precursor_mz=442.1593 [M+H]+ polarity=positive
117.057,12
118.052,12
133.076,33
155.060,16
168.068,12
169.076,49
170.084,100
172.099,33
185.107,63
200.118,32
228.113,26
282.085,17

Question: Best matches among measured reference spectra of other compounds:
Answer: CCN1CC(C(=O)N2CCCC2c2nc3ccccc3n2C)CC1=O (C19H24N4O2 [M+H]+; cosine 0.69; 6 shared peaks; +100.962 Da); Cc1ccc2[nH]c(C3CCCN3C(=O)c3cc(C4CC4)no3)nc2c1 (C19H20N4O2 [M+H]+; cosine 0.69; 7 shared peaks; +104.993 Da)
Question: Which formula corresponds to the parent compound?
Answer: C21H18F3N7O
Question: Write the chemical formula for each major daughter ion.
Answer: 185.107 C12H13N2+; 169.076 C11H9N2+; 133.076 C8H9N2+
Question: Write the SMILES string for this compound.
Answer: Cc1ccc2nc(C3CCCN3C(=O)c3cn(-c4ccc(C(F)(F)F)cn4)nn3)[nH]c2c1
Question: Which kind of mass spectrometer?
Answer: Orbitrap ID-X, MSn scans merged into one pseudo-MS2
Question: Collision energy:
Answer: merged NCE 20/30/40/60
